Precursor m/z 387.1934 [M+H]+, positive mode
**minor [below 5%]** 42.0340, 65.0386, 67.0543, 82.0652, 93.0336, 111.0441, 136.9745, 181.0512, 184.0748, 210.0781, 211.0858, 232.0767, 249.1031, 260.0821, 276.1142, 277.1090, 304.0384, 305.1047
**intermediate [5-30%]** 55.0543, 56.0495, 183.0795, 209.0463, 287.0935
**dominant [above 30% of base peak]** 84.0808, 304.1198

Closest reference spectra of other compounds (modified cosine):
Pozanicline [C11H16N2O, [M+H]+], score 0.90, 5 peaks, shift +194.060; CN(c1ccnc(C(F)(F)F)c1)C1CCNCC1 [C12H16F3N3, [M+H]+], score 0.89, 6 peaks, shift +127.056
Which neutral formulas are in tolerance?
C22H22N6O (+1.6 ppm), C14H23F5N6O (+2.0 ppm), C15H32Cl2N4O3 (+2.5 ppm), C13H28ClFN6O4 (+4.3 ppm), C17H36FO2PS2 (-4.4 ppm); 46 CHNOPSFCl formulas within 5 ppm
Empirical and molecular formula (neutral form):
C22H22N6O
Which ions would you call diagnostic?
84.0808 = tetrahydropyridinium (piperidine type)
functional_groups:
secondary amine; benzene ring; piperidine; pyrazole; pyrimidine
Structure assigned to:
Btk inhibitor 1
SMILES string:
Nc1ncnc2c1c(-c1ccc(Oc3ccccc3)cc1)nn2C1CCCNC1
Instrument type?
Orbitrap ID-X
Energy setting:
60% (normalized)
